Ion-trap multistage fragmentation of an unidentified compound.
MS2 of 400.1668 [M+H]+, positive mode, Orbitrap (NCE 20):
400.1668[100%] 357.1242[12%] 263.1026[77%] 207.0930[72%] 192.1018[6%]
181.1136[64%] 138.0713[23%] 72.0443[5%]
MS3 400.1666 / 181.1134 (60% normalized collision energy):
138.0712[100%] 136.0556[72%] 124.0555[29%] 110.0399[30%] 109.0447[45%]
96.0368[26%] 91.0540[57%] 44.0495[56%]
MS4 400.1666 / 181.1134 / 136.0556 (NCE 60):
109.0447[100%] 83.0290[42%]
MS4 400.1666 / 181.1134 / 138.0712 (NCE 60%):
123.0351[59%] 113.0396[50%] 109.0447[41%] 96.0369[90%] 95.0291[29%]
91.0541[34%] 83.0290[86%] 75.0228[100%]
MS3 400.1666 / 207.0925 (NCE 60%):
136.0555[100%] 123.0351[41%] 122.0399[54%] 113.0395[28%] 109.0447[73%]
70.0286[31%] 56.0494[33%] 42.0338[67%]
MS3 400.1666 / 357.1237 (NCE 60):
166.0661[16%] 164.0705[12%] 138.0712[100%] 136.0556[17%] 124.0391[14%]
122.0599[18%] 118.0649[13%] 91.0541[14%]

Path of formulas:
C21H23FN3O4+, minus C11H9NO4 gives C10H14FN2+, minus C2H7N gives C8H7FN+
C21H23FN3O4+, minus C11H9NO4 gives C10H14FN2+, minus C2H5N gives C8H9FN+
C21H23FN3O4+, minus C10H11NO3 gives C11H12FN2O+
C21H23FN3O4+, minus C2H5N gives C19H18FN2O4+
1. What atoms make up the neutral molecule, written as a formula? C21H22FN3O4
2. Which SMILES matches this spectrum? CC1(C)Oc2ccc(NC(=O)C(=O)N3CCN(c4ccc(F)cc4)CC3)cc2O1
